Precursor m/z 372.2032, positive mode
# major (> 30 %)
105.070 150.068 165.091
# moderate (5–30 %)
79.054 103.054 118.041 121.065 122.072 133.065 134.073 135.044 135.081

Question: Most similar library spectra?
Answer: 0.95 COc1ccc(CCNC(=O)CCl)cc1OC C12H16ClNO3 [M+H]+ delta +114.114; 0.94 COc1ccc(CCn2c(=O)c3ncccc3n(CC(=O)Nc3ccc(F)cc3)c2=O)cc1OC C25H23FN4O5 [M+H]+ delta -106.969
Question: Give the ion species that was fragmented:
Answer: [M+H]+
Question: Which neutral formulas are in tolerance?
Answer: C19H25N5O3 (+0.5 ppm), C15H30FNO8 (+1.0 ppm), C12H31ClN7O2P (-1.7 ppm), C16H26FN5O4 (-2.6 ppm), C14H26ClN9O (+2.8 ppm); 25 CHNOPSFCl formulas within 5 ppm
Question: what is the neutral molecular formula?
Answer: C19H25N5O3
Question: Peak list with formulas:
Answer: 165.091 C10H13O2+, 150.068 C9H10O2+, 135.044 C8H7O2+, 134.073 C9H10O+, 133.065 C9H9O+, 122.072 C6H8N3+, 105.070 C8H9+, 79.054 C6H7+
Question: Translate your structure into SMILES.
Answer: COc1ccc(C(C)NC(=O)N2CCN(c3ncccn3)CC2)cc1OC
Question: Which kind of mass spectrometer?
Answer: Orbitrap ID-X
Question: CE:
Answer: 60% (normalized)
